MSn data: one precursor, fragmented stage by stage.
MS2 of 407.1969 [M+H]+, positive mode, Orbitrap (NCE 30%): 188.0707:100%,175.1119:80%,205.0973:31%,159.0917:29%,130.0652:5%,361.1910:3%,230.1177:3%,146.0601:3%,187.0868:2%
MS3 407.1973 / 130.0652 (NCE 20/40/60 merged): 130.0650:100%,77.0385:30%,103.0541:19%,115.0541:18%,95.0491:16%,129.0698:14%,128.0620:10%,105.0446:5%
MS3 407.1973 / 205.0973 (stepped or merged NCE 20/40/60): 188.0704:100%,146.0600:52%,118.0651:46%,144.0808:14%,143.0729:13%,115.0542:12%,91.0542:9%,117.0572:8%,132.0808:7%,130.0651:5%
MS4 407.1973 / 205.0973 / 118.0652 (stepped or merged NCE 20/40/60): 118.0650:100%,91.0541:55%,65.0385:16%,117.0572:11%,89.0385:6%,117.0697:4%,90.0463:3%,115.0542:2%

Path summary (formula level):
C24H27N2O4+, minus C15H19NO4 gives C9H8N+
C24H27N2O4+, minus C13H14O2 gives C11H13N2O2+, minus C3H5NO2 gives C8H8N+
FORMULA	C24H26N2O4
SMILES	CC1(C)CCc2cc(CC(=O)NC(Cc3c[nH]c4ccccc34)C(=O)O)ccc2O1
